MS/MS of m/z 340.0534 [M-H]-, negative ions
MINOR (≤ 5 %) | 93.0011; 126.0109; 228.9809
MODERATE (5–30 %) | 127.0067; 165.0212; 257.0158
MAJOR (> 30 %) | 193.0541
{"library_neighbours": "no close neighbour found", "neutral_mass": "341.0601", "formula": "C14H16ClN3O3S", "fragments": "257.0158 C10H10ClN2O2S-, 165.0212 C8H6ClN2-", "smiles": "CC(C(=O)NC1CC1)S(=O)(=O)Cc1cn2cc(Cl)ccc2n1", "instrument": "Bruker timsTOF Pro 2", "collision_energy": "20/40/60 eV combined", "ccs": "177.7"}
